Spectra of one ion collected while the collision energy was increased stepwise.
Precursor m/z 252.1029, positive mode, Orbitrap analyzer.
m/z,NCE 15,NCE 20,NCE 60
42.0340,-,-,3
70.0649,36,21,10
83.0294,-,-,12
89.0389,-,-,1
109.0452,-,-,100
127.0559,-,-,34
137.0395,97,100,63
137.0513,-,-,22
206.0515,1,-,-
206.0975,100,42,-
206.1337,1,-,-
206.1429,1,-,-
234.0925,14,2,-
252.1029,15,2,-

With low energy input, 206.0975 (C12H13FNO+) is the prominent product ion; with high energy input, 109.0452 (C7H6F+) is.
adduct: [M+H]+
formula: C13H14FNO3
smiles: Fc1cc(C)cc(C(=O)NC2(C(=O)O)CCC2)c1
